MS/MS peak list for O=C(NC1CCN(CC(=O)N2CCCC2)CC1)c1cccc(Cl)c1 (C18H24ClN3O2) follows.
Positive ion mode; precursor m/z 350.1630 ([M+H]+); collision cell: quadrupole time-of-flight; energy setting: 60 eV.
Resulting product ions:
# MZ	height	assignment
208.052	0.152	C11H11ClNO+
138.995	1.000	C7H4ClO+
111.000	0.416	C6H4Cl+
96.081	0.030	C6H10N+
84.080	0.031	C5H10N+
75.023	0.026	C6H3+
